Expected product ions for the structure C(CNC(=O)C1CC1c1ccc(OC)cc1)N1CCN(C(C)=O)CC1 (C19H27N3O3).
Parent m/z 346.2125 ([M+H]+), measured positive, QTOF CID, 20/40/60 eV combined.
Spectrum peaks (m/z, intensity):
m/z 218.1182 intensidad 100
m/z 346.2129 intensidad 79
m/z 147.0810 intensidad 49
m/z 160.0524 intensidad 39
m/z 91.0545 intensidad 23
m/z 175.0757 intensidad 20
m/z 132.0573 intensidad 14
m/z 115.0545 intensidad 12
m/z 157.0652 intensidad 10
m/z 131.0495 intensidad 8
m/z 142.0418 intensidad 8
m/z 117.0700 intensidad 7
m/z 159.0691 intensidad 7
m/z 144.0559 intensidad 6
m/z 107.0493 intensidad 5
m/z 113.1077 intensidad 5
m/z 143.0493 intensidad 5
Ion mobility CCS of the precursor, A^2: 196.2
